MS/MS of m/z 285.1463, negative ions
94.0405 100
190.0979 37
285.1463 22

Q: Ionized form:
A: [M-H]-
Q: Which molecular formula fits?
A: C14H18N6O
Q: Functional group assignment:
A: piperidine; pyrimidine
Q: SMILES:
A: Cc1cc(=O)[nH]c(N2CCCC(Nc3cnccn3)C2)n1
Q: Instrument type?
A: Orbitrap ID-X
Q: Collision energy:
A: NCE 30
